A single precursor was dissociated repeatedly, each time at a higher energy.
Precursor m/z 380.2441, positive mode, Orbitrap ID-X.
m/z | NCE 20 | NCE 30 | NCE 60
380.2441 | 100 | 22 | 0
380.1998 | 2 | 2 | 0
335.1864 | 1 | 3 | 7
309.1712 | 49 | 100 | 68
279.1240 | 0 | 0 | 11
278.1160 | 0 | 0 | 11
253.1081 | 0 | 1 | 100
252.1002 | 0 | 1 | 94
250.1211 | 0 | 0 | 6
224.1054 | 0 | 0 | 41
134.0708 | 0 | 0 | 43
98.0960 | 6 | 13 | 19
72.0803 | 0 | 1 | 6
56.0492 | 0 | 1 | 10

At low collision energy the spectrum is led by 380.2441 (C22H30N5O+); at high energy, 253.1081 (C14H13N4O+) takes over.
Q: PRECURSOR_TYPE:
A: [M+H]+
Q: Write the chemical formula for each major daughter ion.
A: 309.1712 C18H21N4O+, 279.1240 C16H15N4O+, 278.1160 C16H14N4O+, 253.1081 C14H13N4O+, 252.1002 C14H12N4O+, 98.0960 C6H12N+, 56.0492 C3H6N+
Q: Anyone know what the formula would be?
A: C22H29N5O
Q: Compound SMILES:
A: CCCCOc1ccc(-c2cc3c(N4CCN(CC)CC4)nccn3n2)cc1
Q: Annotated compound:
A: 1-[2-(4-BUTOXYPHENYL)PYRAZOLO[1,5-A]PYRAZIN-4-YL]-4-ETHYLPIPERAZINE
